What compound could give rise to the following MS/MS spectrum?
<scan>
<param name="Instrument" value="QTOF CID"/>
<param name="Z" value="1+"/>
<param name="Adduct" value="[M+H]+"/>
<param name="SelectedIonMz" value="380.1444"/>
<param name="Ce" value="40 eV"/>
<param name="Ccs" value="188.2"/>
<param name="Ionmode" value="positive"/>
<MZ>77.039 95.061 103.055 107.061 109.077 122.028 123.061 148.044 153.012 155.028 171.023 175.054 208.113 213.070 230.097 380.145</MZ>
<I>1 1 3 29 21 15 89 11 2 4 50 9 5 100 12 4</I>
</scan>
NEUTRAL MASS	379.1366
PRECURSOR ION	C18H23FN3O3S+
FRAGMENTS	208.113 C12H15FNO+, 148.044 C5H10NO2S+, 123.061 C8H8F+, 122.028 C3H8NO2S+
FORMULA	C18H22FN3O3S
RDBE	9
GROUPS	amide, sulfone, benzene ring, pyrazole, aryl fluoride
NAME	4-[2-(2-fluoro-5-methylphenyl)acetyl]-3-(1-methyl-1H-pyrazol-4-yl)-1lambda6,4-thiazepane-1,1-dione
SMILES	O=S1(=O)CCCN(C(=O)Cc2cc(C)ccc2F)C(c2cnn(C)c2)C1
